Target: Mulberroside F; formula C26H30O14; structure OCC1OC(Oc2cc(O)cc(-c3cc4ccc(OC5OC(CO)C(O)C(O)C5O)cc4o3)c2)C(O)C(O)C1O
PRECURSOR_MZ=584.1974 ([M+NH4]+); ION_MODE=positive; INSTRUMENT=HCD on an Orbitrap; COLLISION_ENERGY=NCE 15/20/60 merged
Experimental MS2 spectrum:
BIG PEAKS (over 30%) at m/z 215.0707,243.0654,405.1182.
MID-SIZE PEAKS (5 to 30%) at m/z 85.0282,133.0283,145.0495,149.0233,163.0601,197.0598.
SMALL PEAKS (up to 5%) at m/z 97.0281,127.0387,134.0361,169.0651,187.0757,325.1131,369.0974.
